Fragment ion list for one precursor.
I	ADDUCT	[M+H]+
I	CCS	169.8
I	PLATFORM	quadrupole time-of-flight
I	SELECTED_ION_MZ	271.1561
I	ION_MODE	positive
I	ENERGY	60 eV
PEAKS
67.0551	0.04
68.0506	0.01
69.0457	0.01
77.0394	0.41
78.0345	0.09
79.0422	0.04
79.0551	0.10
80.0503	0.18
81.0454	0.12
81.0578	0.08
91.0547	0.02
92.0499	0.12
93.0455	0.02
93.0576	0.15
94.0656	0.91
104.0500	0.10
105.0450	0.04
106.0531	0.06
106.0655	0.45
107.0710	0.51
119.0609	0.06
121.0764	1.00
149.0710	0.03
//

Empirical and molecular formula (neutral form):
C15H18N4O
Report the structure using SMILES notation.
Cc1cnccc1CNC(=O)C1CCCc2[nH]ncc21
